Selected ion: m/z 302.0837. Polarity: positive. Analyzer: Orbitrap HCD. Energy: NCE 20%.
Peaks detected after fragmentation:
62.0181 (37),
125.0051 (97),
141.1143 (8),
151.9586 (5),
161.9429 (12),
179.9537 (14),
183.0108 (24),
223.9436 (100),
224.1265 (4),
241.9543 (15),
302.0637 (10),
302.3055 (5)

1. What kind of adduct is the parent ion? [M+H]+
2. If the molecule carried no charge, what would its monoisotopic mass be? 301.0773
3. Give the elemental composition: C16H15NO3S
4. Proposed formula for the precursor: C16H16NO3S+
5. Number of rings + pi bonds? 10
